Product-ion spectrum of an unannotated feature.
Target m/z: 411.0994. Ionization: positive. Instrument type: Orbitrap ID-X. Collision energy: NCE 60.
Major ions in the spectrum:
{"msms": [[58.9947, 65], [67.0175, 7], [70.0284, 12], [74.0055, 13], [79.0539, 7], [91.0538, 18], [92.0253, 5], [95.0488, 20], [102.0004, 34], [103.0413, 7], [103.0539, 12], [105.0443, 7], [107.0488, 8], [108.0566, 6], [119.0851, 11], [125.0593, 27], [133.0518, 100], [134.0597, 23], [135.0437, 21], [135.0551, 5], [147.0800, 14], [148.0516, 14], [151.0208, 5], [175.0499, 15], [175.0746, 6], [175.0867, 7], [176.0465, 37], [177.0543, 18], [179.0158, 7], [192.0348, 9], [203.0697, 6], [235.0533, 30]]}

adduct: [M+H]+
formula: C21H18N2O5S
name: 7-(2-{[5-(3-methoxyphenyl)-1,3,4-oxadiazol-2-yl]sulfanyl}ethoxy)-4-methyl-2H-chromen-2-one
smiles: COc1cccc(-c2nnc(SCCOc3ccc4c(C)cc(=O)oc4c3)o2)c1
